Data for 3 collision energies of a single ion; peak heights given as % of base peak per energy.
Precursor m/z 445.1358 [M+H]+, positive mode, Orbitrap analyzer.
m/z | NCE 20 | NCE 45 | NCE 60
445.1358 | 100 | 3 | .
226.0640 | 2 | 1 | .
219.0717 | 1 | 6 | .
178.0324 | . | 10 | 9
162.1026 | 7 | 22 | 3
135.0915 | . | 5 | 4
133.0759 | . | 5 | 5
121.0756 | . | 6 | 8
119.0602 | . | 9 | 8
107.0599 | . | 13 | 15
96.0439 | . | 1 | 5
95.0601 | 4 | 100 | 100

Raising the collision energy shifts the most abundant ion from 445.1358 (C21H25N4O3S2+) to 95.0601 (C5H7N2+).
Question: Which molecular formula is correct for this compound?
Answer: C21H24N4O3S2
Question: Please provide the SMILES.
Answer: O=S(=O)(c1ccc(-c2cnc(C3CCCC3)o2)s1)N1CCN(c2ccccn2)CC1
Question: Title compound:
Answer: 1-{[5-(2-CYCLOPENTYL-1,3-OXAZOL-5-YL)THIOPHEN-2-YL]SULFONYL}-4-(PYRIDIN-2-YL)PIPERAZINE
